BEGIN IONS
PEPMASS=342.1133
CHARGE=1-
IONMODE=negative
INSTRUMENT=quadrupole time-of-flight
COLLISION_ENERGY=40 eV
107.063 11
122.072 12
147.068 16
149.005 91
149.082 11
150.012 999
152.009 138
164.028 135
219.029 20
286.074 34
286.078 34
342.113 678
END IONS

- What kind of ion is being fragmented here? [M-H]-
- Give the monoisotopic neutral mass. 343.1200
- Which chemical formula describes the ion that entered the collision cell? C17H17ClN5O-
- Annotate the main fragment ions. 150.012 C8H5ClN-; 149.005 C8H4ClN-
- Suggest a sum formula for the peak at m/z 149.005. C8H4ClN-
- Molecular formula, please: C17H18ClN5O
- Unsaturation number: 11
- Resolved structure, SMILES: [nH]1c(C(=O)N2CCC(c3nncn3C)CC2)c(Cl)c2ccccc12
